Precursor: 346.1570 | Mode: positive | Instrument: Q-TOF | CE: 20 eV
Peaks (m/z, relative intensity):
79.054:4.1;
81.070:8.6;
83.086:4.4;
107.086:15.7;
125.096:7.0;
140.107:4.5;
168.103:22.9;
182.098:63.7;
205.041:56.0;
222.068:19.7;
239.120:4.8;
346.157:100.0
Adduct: [M+H]+
Formula: C18H20FN3O3
Smiles: c1cc(-n2cc(O)c(C(=O)NC3CC4(COC(C)C4)C3)n2)ccc1F
Name: 1-(4-fluorophenyl)-4-hydroxy-N-{7-methyl-6-oxaspiro[3.4]octan-2-yl}-1H-pyrazole-3-carboxamide
